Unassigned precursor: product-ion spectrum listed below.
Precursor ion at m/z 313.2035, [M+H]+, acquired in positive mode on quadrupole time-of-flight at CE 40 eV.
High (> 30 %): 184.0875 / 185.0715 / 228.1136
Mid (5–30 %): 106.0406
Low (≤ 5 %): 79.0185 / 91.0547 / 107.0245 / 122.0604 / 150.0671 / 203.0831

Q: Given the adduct [M+H]+, what is the neutral mass? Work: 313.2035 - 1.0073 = 312.1962 Da.
Only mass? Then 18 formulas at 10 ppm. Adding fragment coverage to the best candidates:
C16H29N2O2P -1.4 ppm, 77%
C17H29ClN2O -2.0 ppm, 77%
C18H24N4O +3.9 ppm, 100%
C8H22F2N10O +5.2 ppm, 91%
C10H28N6O3S +6.0 ppm, 91%
In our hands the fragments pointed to C18H24N4O: +3.9 ppm, RDBE 9.
Fragments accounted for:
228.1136 C13H14N3O+, loss of C5H11N
185.0715 C11H9N2O+, loss of C7H16N2
184.0875 C11H10N3+, loss of C7H15NO
106.0406 C5H4N3+, loss of C13H21NO
79.0185 C5H3O+, loss of C13H22N4
Fragment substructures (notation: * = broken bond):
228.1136 *CCN(*)C(=O)c1cc(Cc2ccccc2)n[nH]1
185.0715 *C(=O)c1cc(Cc2ccccc2)n[nH]1
This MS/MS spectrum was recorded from N1(C)CCN(C(=O)c2cc(Cc3ccccc3)n[nH]2)C(C)(C)C1, which has the formula C18H24N4O.
